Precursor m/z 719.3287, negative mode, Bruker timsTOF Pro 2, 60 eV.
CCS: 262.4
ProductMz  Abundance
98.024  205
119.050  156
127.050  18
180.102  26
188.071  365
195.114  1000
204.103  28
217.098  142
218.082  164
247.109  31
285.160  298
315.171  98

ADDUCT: [2M-H]-
FORMULA: C19H24N2O5
FRAGMENTS: 285.160 C17H21N2O2-; 218.082 C12H12NO3-; 195.114 C10H15N2O2-; 188.071 C11H10NO2-; 98.024 C4H4NO2-
GROUPS: carboxylic acid, amide, lactam, methoxy, benzene ring
SMILES: c1(CNC(=O)C2CC(=O)N(C3CCCC3)C2)ccc(OC)c(C(=O)O)c1
